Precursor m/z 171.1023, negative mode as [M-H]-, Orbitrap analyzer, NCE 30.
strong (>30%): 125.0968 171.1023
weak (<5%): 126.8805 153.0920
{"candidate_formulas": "C9H16O3 (-2.1 ppm)", "formula": "C9H16O3", "fragments": "153.0920 C9H13O2-; 125.0968 C8H13O-", "smiles": "O=C(O)C(O)CC1CCCCC1"}
